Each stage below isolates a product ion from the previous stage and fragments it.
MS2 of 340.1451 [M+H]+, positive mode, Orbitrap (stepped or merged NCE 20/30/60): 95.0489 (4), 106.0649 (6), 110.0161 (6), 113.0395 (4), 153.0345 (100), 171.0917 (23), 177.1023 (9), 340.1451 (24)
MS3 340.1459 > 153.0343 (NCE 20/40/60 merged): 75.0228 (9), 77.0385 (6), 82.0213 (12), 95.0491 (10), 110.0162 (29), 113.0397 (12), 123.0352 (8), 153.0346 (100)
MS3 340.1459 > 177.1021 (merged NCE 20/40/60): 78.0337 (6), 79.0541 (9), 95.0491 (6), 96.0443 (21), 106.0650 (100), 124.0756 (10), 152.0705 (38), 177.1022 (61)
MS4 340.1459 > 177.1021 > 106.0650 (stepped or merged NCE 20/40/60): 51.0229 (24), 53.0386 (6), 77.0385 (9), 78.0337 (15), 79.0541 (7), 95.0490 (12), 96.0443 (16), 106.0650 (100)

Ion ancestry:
C19H19FN3O2+ -(C11H13N3)-> C8H6FO2+
FORMULA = C19H18FN3O2
SMILES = COc1ccc(C(=O)NCCc2ccn(-c3ccccc3)n2)c(F)c1
